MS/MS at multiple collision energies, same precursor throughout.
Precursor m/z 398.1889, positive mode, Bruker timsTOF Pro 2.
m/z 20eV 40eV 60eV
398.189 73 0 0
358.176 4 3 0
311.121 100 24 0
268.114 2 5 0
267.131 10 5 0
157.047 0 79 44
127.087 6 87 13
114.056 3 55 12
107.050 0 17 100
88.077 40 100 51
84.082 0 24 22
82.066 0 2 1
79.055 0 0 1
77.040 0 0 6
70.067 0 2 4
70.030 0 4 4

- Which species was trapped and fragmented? [M+H]+
- Label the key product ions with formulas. 311.121 C15H17F2N2O3+, 157.047 C8H7F2O+, 127.087 C6H11N2O+, 114.056 C5H8NO2+, 88.077 C4H10NO+, 84.082 C5H10N+
- What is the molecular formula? C19H25F2N3O4
- Give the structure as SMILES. C(=O)(Cc1ccc(OC(F)F)cc1)N1CCC(NC(=O)N2CCOCC2)CC1
